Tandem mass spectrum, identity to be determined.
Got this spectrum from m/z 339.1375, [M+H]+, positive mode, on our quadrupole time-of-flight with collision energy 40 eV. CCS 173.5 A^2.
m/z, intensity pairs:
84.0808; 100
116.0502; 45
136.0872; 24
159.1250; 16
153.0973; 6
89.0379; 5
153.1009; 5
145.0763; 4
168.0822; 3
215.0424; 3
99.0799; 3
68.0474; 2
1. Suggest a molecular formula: C16H22N2O4S
2. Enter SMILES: COCC1CN(S(=O)(=O)Cc2cccc(C#N)c2)CC(C)(C)O1
